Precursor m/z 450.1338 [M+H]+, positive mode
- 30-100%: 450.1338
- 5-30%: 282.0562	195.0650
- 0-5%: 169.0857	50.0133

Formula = C25H20FNO6
Smiles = COc1cc(C(=O)Nc2ccc3oc(-c4ccccc4F)cc(=O)c3c2)cc(OC)c1OC
Instrument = Orbitrap ID-X
Collision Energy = 20% (normalized)
